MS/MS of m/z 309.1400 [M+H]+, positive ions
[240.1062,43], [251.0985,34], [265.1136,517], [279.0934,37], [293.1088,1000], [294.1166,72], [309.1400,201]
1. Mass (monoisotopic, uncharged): 308.1325
2. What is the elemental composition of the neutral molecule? C19H17FN2O
3. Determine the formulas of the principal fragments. 294.1166 C18H15FN2O+, 293.1088 C18H14FN2O+, 279.0934 C17H12FN2O+, 265.1136 C17H14FN2+, 240.1062 C15H13FN2+
4. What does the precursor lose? CH3 (a methyl radical) to 294.1166
5. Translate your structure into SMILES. COc1cccc(N2CCc3c(C)nc4c(F)cccc4c32)c1
6. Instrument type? Orbitrap ID-X
7. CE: NCE 60%
